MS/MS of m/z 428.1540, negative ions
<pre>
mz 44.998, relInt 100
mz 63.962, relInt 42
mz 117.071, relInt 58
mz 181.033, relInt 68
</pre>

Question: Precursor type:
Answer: [M+HCOO]-
Question: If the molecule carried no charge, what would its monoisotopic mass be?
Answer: 383.1555
Question: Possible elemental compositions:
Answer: C22H25NO3S (+0.7 ppm), C12H23F2N7O3S (+1.8 ppm), C16H31Cl2N3OS (-1.8 ppm), C15H22FN7O2S (+4.8 ppm); 43 CHNOPSFCl formulas within 5 ppm
Question: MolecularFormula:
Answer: C22H25NO3S
Question: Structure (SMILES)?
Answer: Cc1cccc(C2(NC(=O)C3CCS(=O)(=O)c4ccccc43)CCCC2)c1
Question: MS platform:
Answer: Orbitrap ID-X
Question: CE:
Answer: NCE 60%
